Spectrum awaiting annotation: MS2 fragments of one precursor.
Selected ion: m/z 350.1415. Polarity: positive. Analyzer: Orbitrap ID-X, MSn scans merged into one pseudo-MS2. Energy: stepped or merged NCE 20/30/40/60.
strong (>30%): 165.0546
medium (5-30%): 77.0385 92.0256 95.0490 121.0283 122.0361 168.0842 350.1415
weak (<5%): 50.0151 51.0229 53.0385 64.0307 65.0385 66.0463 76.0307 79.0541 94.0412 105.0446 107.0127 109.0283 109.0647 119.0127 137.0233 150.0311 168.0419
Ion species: [M+H]+. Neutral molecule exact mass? 349.1348. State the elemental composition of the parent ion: C18H24NO4S+. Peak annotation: 168.0842 C9H14NS+; 165.0546 C9H9O3+; 122.0361 C7H6O2+; 121.0283 C7H5O2+; 95.0490 C6H7O+; 92.0256 C6H4O+; 77.0385 C6H5+; 65.0385 C5H5+. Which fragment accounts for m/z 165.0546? C9H9O3+. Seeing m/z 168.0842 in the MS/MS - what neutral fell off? C9H10O4. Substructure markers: 77.0385 = phenyl. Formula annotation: C18H23NO4S. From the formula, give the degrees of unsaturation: 8. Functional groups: amide, alcohol, methoxy, benzene ring, thiophene. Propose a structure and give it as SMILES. COc1cccc(C(=O)NCCC(CCO)c2cccs2)c1OC.
